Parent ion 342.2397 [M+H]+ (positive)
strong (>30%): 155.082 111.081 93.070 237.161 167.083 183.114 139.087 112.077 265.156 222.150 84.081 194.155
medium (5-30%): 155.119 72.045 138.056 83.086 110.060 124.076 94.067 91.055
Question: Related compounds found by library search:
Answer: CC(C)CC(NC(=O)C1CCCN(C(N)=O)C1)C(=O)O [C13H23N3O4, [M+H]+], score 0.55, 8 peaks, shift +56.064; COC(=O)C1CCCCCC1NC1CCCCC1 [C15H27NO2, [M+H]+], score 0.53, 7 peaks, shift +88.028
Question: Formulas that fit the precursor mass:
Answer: C10H31N9O2S (+0.8 ppm), C17H31N3O4 (+2.8 ppm), C12H32ClN7O2 (+5.3 ppm), C17H32ClN5 (-6.4 ppm), C10H28FN9O3 (+7.4 ppm); 20 CHNOPSFCl formulas within 10 ppm
Question: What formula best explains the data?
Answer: C17H31N3O4
Question: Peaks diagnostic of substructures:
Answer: 84.081 = tetrahydropyridinium (piperidine type)
Question: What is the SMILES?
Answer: COC(=O)C(CNC(=O)C1CCCN(C(=O)N(C)C)C1)CC(C)C
Question: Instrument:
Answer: Bruker timsTOF Pro 2
Question: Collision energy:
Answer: 40 eV
Question: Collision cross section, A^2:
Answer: 186.4
